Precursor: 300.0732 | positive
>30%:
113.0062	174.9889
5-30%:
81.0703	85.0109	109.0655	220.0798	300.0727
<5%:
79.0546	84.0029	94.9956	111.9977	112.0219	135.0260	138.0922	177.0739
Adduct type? [M+H]+. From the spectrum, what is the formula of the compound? C13H17NO3S2. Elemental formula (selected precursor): C13H18NO3S2+. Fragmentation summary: 220.0798 C12H14NOS+; 174.9889 C6H7O2S2+; 109.0655 C7H9O+; 85.0109 C4H5S+; 81.0703 C6H9+; 79.0546 C6H7+. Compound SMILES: O=S(C)(=O)c1ccc(CNC(=O)C2CC2C2CC2)s1. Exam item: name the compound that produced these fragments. (1R,2S)-N-[(5-methanesulfonylthiophen-2-yl)methyl]-[1,1'-bi(cyclopropane)]-2-carboxamide. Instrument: Bruker timsTOF Pro 2. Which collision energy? 20/40/60 eV combined.
